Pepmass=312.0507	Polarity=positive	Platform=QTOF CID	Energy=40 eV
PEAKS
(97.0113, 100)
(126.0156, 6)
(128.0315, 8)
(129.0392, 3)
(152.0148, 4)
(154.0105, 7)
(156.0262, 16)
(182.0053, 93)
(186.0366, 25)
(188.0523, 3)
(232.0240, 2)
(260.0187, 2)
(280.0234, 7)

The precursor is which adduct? [M+H]+
Which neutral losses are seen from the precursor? CH4O (methanol) to 280.0234
Formula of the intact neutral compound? C14H11F2NO3S
Molecular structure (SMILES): COC(=O)c1cc(NC(=O)Cc2ccsc2)c(F)cc1F
